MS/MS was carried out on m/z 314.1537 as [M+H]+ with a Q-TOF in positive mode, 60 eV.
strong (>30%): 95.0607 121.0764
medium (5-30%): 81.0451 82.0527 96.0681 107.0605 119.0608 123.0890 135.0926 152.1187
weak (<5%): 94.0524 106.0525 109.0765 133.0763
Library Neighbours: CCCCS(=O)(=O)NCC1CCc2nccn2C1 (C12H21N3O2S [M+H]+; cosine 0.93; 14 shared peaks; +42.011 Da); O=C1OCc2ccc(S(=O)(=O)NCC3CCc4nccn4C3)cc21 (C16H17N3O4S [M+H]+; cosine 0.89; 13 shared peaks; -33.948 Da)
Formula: C14H23N3O3S
Smiles: O=S(=O)(CCC1CCCO1)NCC1CCc2nccn2C1
Name: N-({5H,6H,7H,8H-imidazo[1,2-a]pyridin-6-yl}methyl)-2-(oxolan-2-yl)ethane-1-sulfonamide
